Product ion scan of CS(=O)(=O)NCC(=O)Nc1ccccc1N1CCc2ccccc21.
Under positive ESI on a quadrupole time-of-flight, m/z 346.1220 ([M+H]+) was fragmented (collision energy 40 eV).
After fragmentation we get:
Abundant, above 30% of base peak	237.103 [C15H13N2O+],221.108 [C15H13N2+],220.100,211.123 [C14H15N2+],210.114,209.108 [C14H13N2+],194.097 [C14H12N+],108.012 [C2H6NO2S+]
Ion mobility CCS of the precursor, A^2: 176.9
